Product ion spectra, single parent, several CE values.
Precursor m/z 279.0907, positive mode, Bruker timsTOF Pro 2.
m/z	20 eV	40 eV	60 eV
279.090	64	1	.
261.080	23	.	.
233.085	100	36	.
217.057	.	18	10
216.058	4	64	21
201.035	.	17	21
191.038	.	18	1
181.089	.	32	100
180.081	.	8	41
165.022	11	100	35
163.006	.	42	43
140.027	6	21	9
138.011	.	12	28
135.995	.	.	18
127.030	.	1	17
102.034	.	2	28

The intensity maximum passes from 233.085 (C13H14ClN2+) at low energy to 181.089 (C13H11N+) at high energy.
Q: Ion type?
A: [M+H]+
Q: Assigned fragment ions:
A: 261.080 C14H14ClN2O+, 233.085 C13H14ClN2+, 216.058 C13H11ClN+, 201.035 C12H8ClN+, 191.038 C10H8ClN2+, 181.089 C13H11N+, 180.081 C13H10N+, 165.022 C8H6ClN2+
Q: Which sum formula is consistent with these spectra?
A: C14H15ClN2O2
Q: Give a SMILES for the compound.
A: C1CC(C)(C(=O)O)CCN1c1c(Cl)cccc1C#N
